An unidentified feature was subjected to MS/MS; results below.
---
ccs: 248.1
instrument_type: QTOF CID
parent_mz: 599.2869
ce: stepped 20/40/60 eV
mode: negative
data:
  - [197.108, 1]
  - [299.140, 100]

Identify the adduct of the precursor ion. [2M-H]-
From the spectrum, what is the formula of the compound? C17H20N2O3
Identify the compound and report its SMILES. N#Cc1ccc(N2CCC(C3CCC(C(=O)O)O3)CC2)cc1
Name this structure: (2R,5S)-5-[1-(4-cyanophenyl)piperidin-4-yl]oxolane-2-carboxylic acid
